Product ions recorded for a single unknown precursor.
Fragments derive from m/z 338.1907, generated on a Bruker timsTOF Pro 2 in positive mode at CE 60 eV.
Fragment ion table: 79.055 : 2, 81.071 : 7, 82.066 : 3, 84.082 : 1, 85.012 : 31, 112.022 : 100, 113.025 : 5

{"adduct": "[M+H]+", "neutral_mass": "337.1824", "precursor_ion": "C17H28N3O2S+", "fragments": "112.022 C5H6NS+; 82.066 C5H8N+; 81.071 C6H9+", "formula": "C17H27N3O2S", "rdbe": "6", "groups": "amide, secondary amine, pyrrolidine, thiazole", "smiles": "CCC1CCC(C(=O)N(Cc2scnc2C)CC2CCNC2)O1"}
